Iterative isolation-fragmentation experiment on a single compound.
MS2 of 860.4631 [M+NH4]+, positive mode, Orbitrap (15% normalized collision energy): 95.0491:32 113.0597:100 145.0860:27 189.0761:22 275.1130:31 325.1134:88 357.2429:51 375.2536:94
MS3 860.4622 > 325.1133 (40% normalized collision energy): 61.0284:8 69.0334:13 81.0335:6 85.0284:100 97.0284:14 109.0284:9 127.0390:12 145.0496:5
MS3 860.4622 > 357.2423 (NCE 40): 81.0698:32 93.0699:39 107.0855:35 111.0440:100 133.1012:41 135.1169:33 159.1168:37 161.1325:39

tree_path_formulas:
C42H70NO17+ -(C30H49NO7)-> C12H21O10+
C42H70NO17+ -(C19H37NO14)-> C23H33O3+
- Formula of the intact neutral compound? C42H66O17
- Class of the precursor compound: Steroids and steroid derivatives / Steroid lactones
- Give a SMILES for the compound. OC1C(O)C(CO)OC(OCC2OC(OC3C(C)OC(OC4CCC5(C)C(CCC6C5CCC5(C)C(C7=CC(=O)OC7)CCC65O)C4)CC3OC)C(O)C(O)C2O)C1O
- Exam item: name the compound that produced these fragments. Echujin
- Organisms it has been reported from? Nerium oleander
